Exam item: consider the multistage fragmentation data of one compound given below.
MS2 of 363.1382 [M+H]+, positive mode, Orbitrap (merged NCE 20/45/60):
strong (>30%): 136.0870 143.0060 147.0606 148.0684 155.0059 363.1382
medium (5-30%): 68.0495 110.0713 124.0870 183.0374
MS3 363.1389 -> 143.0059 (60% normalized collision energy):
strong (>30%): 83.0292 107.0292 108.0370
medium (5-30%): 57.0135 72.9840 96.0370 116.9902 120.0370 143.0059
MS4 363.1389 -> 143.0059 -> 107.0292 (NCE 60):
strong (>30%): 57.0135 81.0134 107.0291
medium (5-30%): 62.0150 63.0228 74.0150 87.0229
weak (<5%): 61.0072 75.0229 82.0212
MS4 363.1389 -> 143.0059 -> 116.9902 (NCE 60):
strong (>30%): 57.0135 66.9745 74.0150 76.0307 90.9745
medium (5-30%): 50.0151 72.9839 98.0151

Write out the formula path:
C18H21ClFN4O+ -(C11H16N4O)-> C7H5ClF+ -(ClH)-> C7H4F+
C18H21ClFN4O+ -(C11H16N4O)-> C7H5ClF+ -(C2H2)-> C5H3ClF+
- Assigned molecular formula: C18H20ClFN4O
- Structure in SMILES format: Cc1nnc2n1CC(C(=O)NCC1(c3ccc(F)cc3Cl)CC1)CC2
